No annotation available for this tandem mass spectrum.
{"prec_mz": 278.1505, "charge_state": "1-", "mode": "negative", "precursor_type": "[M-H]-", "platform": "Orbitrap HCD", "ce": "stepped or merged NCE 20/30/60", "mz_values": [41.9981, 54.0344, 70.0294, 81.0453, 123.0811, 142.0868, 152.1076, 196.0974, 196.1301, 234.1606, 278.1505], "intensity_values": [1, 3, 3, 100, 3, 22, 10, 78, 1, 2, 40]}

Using [M-H]-, the arithmetic 278.1505 + 1.0073 gives 279.1578 Da for M.
Q: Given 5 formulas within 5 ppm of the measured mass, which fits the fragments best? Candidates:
C12H23F2N3S -1.1 ppm, 81%
C14H21N3O3 -1.8 ppm, 100%
C8H22N7O2P +1.9 ppm, 64%
C12H23F2N3S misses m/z 142.0868; C14H21N3O3 gets it as C7H12NO2-.
Formula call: C14H21N3O3 | -1.8 ppm | RDBE 6
Key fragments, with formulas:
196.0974 C10H14NO3-, loss of C4H6N2
152.1076 C9H14NO-, loss of C5H6N2O2
142.0868 C7H12NO2-, loss of C7H8N2O
123.0811 C8H11O-, loss of C6H9N3O2
81.0453 C4H5N2-, loss of C10H15NO3
70.0294 C3H4NO-, loss of C11H16N2O2
54.0344 C3H4N-, loss of C11H16N2O3
Which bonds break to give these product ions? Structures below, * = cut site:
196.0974 *CCC(=O)N1CCC(CC(=O)O)CC1
152.1076 *CCC(=O)N1CCC(C*)CC1
142.0868 *N1CCC(CC(=O)O)CC1
81.0453 *n1cc(C)cn1
Identified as Cc1cnn(CCC(=O)N2CCC(CC(=O)O)CC2)c1 (molecular formula C14H21N3O3).
